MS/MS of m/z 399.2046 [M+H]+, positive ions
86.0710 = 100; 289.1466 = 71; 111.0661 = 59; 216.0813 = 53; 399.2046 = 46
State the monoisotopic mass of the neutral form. 398.1967. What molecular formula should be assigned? C22H22N8. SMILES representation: C(=NNC1=NCCN1)c1c2ccccc2c(C=NNC2=NCCN2)c2ccccc12. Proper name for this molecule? Bisantrene. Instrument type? Orbitrap ID-X. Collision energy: 20% (normalized).
